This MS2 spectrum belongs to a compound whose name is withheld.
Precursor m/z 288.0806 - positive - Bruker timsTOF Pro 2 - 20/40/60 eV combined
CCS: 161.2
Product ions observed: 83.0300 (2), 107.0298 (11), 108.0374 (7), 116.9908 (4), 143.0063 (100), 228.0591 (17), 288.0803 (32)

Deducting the [M+H]+ adduct from the precursor gives 288.0806 - 1.0073 = 287.0733 Da.
Taking C13H15ClFNO3 from the 40 candidates at 10 ppm (+3.0 ppm error, RDBE 6).
So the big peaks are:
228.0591 C11H12ClFNO+, loss of C2H4O2
143.0063 C7H5ClF+, loss of C6H11NO3
108.0374 C7H5F+, loss of C6H11ClNO3
107.0298 C7H4F+, loss of C6H12ClNO3
Explained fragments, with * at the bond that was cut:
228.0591 *C1CN(Cc2cc(F)ccc2Cl)CCO1
143.0063 *Cc1cc(F)ccc1Cl
108.0374 *Cc1cc(F)ccc1*
107.0298 *Cc1cc(F)ccc1*
Here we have methyl 4-[(2-chloro-5-fluorophenyl)methyl]morpholine-2-carboxylate, C13H15ClFNO3, whose SMILES is COC(=O)C1CN(Cc2cc(F)ccc2Cl)CCO1.
